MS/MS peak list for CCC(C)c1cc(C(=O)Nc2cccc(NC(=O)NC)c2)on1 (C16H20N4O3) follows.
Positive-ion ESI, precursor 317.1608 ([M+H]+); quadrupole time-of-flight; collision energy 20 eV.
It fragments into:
abundant, > 30 %: [260.140 286.119 317.162]
less abundant, 5–30 %: [126.091 230.056]
low abundance, ≤ 5 %: [124.077 135.056 176.081 186.066 204.077 261.099]
CCS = 186.9
